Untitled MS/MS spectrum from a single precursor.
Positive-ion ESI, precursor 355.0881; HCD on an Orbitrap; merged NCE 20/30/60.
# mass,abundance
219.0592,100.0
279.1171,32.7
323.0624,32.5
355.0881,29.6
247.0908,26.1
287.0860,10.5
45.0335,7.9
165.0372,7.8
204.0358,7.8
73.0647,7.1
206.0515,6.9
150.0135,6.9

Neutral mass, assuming [M+H]+: 355.0881 - 1.0073 = 354.0808 Da.
Accurate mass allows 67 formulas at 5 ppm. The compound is C16H19ClN2O3S (+0.9 ppm, 8 rings plus double bonds).
Product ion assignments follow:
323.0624 C15H16ClN2O2S+, loss of methanol (CH4O)
279.1171 C14H19N2O2S+, loss of C2HClO
247.0908 C13H15N2OS+, loss of C3H5ClO2
219.0592 C11H11N2OS+, loss of C5H9ClO2
45.0335 C2H5O+, loss of C14H15ClN2O2S
Bond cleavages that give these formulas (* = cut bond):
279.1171 *N(CCCOC)c1nc(-c2ccc(OC)cc2)cs1
219.0592 *CN(*)c1nc(-c2ccc(OC)cc2)cs1
Note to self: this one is COc1ccc(-c2csc(N(CCCOC)C(=O)CCl)n2)cc1, C16H19ClN2O3S.
What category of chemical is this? Anisoles
